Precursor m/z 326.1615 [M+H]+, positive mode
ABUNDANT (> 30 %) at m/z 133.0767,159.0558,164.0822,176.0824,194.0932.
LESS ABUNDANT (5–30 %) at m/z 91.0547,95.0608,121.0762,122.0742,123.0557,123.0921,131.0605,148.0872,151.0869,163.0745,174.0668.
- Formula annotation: C17H19N5O2
- What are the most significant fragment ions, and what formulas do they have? 176.0824 C9H10N3O+, 164.0822 C8H10N3O+, 159.0558 C9H7N2O+, 133.0767 C8H9N2+, 91.0547 C7H7+
- Proposed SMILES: Cc1ccc(-c2noc(NC3CCOC3c3nccn3C)n2)cc1
- Which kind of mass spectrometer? Bruker timsTOF Pro 2
- Collision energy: 40 eV
- CCS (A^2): 176.3
